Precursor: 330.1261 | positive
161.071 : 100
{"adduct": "[M+H]+", "neutral_mass": "329.1176", "candidate_formulas": "C12H19F4N3OS (+1.0 ppm), C15H21FNO4P (-1.2 ppm), C17H16FN3O3 (+3.8 ppm); 28 CHNOPSFCl formulas within 5 ppm", "formula": "C17H16FN3O3", "fragments": "161.071 C9H9N2O+", "rdbe": "11", "smiles": "c1ccc(OCC(=O)NCc2cc(-c3ccco3)n(C)n2)c(F)c1", "instrument": "Orbitrap ID-X", "collision_energy": "30% (normalized)"}
